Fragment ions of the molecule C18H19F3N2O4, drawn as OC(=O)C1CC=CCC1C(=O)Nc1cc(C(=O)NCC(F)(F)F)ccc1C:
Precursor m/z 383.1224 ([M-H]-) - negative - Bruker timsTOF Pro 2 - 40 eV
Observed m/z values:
M, 5-30%: 107.0508, 143.0619 [C9H7N2-], 151.0402 [C8H7O3-], 171.0565 [C10H7N2O-], 211.0685 [C10H9F2N2O-], 257.0540 [C11H8F3N2O2-]
S, above 30% of base peak: 191.0630 [C10H8FN2O-], 231.0753 [C10H10F3N2O-]
CCS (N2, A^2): 186.8
